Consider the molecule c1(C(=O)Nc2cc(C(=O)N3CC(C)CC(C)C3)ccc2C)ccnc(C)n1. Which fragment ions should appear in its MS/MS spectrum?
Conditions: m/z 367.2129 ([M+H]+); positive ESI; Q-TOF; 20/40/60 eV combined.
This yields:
#Peak m/z	RelativeIntensity %	Ion
93.045	10	C5H5N2+
104.050	3	C7H6N+
132.045	2	C8H6NO+
160.040	17	C9H6NO2+
185.072	5	C11H9N2O+
214.075	4	C12H10N2O2+
236.083	4	C14H10N3O+
254.093	59	C14H12N3O2+
273.161	8	C16H21N2O2+
367.215	100	C21H27N4O2+
CCS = 194.1
